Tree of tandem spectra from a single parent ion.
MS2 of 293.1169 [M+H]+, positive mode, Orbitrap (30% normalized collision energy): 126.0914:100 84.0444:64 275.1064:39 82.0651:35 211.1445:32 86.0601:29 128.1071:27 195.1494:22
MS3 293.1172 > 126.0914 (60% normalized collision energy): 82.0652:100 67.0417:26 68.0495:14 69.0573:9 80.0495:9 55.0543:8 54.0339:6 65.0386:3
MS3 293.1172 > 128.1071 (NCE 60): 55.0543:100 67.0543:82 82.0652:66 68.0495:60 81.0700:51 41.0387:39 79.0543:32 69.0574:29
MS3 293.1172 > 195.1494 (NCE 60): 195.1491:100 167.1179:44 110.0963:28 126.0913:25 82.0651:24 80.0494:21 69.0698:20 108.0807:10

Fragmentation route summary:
C11H21N2O5S+ -(C4H9NO4S)-> C7H12NO+
C11H21N2O5S+ -(C4H7NO4S)-> C7H14NO+
{"formula": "C11H20N2O5S", "smiles": "O=C(O)CCC1CCN(S(=O)(=O)N2CCOCC2)C1"}
